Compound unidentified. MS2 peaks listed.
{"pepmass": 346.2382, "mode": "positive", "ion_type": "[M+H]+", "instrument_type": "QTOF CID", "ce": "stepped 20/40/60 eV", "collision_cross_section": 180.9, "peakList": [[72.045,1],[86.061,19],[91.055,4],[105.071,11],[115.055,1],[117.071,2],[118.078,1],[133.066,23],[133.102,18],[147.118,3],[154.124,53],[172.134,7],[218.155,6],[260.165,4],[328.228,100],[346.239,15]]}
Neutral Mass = 345.2304
Fragments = 328.228 C21H30NO2+, 154.124 C9H16NO+, 133.102 C10H13+, 133.066 C9H9O+, 86.061 C4H8NO+
Formula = C21H31NO3
Smiles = C1OCCN(C(=O)CCc2ccc(C(C)C)cc2)C1C1CCCC1O
